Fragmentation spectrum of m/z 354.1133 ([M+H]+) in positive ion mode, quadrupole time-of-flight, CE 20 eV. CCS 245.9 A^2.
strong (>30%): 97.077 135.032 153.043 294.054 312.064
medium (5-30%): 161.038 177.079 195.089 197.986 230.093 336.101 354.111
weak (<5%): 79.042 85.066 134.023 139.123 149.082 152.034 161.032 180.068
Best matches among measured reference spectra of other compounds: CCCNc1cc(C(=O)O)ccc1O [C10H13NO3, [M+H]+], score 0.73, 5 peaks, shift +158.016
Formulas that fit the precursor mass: C15H17ClFN5O2 (+1.5 ppm), C14H22Cl2FN3O2 (-3.6 ppm), C15H19N3O5S (+4.2 ppm); 92 CHNOPSFCl formulas within 10 ppm
Formula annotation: C15H19N3O5S
Major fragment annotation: 336.101 C15H18N3O4S+; 312.064 C12H14N3O5S+; 294.054 C12H12N3O4S+; 135.032 C7H5NO2+; 97.077 C5H9N2+
Which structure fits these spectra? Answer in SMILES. Cc1cnn(C)c1S(=O)(=O)Nc1cccc(C(=O)O)c1OC(C)C
Q: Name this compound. 3-(1,4-dimethyl-1H-pyrazole-5-sulfonamido)-2-(propan-2-yloxy)benzoic acid
